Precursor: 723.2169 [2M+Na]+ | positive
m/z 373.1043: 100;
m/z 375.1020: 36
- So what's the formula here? C16H19ClN4O3
- Which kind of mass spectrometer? Bruker timsTOF Pro 2
- CE: 40 eV
- CCS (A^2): 259.7
